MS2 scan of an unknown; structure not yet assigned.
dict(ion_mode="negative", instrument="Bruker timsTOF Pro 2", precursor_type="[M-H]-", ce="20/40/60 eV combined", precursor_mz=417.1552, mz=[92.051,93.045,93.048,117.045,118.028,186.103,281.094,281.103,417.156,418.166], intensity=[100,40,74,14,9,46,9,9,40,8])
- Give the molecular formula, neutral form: C21H21F3N4O2
- SMILES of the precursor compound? CC(C)c1c(C(=O)NCc2cccc(OCC(F)(F)F)c2)cnn1-c1ccccn1
